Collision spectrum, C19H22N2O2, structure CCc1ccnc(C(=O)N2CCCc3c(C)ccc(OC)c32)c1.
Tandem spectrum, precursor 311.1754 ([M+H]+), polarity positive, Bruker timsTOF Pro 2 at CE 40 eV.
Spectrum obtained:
106.0659 999
162.0924 469
177.1158 227
124.0767 109
79.0552 89
176.1076 82
77.0395 75
